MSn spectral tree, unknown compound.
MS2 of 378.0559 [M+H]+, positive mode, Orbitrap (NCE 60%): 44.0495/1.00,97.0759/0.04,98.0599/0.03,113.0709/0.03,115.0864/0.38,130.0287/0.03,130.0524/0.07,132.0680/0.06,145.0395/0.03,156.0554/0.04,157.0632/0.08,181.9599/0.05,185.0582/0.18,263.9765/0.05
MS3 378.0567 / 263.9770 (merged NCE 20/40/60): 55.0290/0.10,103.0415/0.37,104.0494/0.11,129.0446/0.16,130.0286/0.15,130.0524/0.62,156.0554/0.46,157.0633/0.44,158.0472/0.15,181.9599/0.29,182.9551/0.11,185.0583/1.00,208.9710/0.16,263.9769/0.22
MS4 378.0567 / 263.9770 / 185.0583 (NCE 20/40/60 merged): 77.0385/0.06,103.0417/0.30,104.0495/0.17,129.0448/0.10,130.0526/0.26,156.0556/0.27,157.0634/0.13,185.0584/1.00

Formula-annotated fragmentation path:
C15H17BrN5O2+, minus C5H10N2O gives C10H7BrN3O+, minus Br gives C10H7N3O+
{"formula": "C15H16BrN5O2", "smiles": "CN1CCC(NC(=O)Nc2cnn(-c3ccccc3Br)c2)C1=O"}
